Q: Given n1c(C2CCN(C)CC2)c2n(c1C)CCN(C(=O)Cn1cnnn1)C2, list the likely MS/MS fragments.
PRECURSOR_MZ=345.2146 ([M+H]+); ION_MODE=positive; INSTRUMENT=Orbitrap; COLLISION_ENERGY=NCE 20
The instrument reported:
mz[317.2087]=100
mz[345.2149]=40
mz[70.0649]=22
mz[315.1932]=12
mz[245.1764]=4
mz[96.0805]=4
mz[274.1667]=3
mz[286.1670]=2
